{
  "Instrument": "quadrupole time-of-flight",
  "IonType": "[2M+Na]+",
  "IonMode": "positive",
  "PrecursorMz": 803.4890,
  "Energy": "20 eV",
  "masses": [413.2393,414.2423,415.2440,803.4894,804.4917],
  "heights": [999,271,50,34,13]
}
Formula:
C20H33F3N2O2
